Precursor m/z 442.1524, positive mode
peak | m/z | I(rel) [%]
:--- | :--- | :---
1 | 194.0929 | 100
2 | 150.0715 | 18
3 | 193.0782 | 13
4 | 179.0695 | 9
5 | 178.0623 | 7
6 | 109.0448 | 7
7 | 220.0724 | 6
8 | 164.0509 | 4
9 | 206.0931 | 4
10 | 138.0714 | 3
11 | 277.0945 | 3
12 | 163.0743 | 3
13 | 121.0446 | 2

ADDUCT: [M+H]+
FORMULA: C21H20FN5O5
FRAGMENTS: 194.0929 C9H12N3O2+; 193.0782 C10H10FN2O+; 164.0509 C9H7FNO+; 150.0715 C9H9FN+; 109.0448 C7H6F+
SMILES: COc1cc2nc(NC(=O)CN3C(=O)NC(C)(c4ccc(F)cc4)C3=O)[nH]c2cc1OC
INSTRUMENT: Orbitrap ID-X
COLLISION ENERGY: 45% (normalized)
